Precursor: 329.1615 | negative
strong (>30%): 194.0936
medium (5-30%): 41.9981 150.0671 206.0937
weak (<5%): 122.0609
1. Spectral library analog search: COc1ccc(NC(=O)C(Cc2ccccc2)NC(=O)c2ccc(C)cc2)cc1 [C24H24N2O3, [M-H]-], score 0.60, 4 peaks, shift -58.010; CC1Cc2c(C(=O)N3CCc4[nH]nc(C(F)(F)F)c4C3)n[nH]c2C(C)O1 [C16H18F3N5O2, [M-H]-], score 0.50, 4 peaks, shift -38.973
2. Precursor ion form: [M-H]-
3. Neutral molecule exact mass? 330.1692
4. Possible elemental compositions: C17H30O2S2 (+0.2 ppm), C17H22N4O3 (-1.3 ppm), C16H30Cl2F2 (-1.5 ppm), C10H22N10OS (-3.3 ppm), C14H28F2O4S (+3.5 ppm); 22 CHNOPSFCl formulas within 5 ppm
5. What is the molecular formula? C17H22N4O3
6. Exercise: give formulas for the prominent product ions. 206.0937 C10H12N3O2-, 194.0936 C9H12N3O2-, 150.0671 C7H8N3O-, 122.0609 C7H8NO-, 41.9981 CNO-
7. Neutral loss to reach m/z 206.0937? C7H9NO
8. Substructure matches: amide; pyridine; pyrazole
9. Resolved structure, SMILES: Cc1cc(C)c(CNC(=O)c2n[nH]c3c2CC(C)OC3C)c(=O)[nH]1
10. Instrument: Orbitrap ID-X
11. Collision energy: 30% (normalized)
